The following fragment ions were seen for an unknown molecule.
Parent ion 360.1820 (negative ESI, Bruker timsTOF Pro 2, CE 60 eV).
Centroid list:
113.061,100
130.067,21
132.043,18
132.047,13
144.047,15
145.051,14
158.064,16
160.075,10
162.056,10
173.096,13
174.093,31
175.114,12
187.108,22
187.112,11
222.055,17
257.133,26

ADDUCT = [M-H]-
FORMULA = C20H27NO5
SMILES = c1(C2(C(=O)N3CCOC(CC(=O)O)C3)CCCC2)ccc(C)c(OC)c1
